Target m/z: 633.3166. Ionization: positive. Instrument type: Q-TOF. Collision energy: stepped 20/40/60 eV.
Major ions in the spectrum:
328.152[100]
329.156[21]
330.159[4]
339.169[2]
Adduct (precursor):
[2M+Na]+
What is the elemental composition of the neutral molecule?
C17H23NO4
Can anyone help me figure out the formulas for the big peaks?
328.152 C17H23NNaO4+
